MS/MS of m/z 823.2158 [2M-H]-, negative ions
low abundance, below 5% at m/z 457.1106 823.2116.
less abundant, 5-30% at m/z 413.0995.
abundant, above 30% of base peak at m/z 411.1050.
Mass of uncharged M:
412.1118
Based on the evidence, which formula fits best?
C19H17FN6O2S
Which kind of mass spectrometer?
Bruker timsTOF Pro 2
Energy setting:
20 eV
CCS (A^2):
278.1
